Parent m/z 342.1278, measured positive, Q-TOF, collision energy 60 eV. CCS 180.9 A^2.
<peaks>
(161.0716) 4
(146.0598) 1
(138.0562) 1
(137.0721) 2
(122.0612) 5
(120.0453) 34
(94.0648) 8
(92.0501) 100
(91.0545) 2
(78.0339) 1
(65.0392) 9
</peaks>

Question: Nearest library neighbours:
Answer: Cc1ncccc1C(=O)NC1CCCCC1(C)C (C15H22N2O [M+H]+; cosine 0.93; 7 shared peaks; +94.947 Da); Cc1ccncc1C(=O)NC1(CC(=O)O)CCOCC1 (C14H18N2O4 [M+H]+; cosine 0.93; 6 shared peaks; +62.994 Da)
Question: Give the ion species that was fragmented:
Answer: [M+H]+
Question: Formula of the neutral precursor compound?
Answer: C18H19N3O2S
Question: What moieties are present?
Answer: amide, thioether, benzene ring, pyridine
Question: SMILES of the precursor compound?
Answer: c1nc(C)ccc1C(=O)N1CSCC1C(=O)Nc1cccc(C)c1
Question: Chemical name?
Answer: N-(3-methylphenyl)-3-(6-methylpyridine-3-carbonyl)-1,3-thiazolidine-4-carboxamide
